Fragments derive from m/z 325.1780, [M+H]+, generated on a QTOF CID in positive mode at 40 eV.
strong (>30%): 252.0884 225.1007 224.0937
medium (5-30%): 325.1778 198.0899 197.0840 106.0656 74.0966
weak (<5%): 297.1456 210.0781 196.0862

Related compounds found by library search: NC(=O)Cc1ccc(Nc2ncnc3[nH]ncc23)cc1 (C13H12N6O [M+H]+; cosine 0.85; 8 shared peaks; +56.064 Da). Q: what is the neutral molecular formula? C17H20N6O. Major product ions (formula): 252.0884 C13H10N5O+, 224.0937 C12H10N5+, 106.0656 C7H8N+, 74.0966 C4H12N+. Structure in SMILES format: CCN(CC)C(=O)Cc1ccc(Nc2ncnc3[nH]ncc23)cc1.
